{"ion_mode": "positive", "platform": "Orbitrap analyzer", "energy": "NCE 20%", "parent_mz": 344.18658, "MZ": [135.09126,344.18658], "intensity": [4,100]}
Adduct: [M+H]+
Neutral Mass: 343.1797
Formula: C21H21N5
Groups: benzene ring; pyrazole
Smiles: Cc1nnc(NCCc2ccccc2)c2nn(-c3ccccc3)c(C)c12
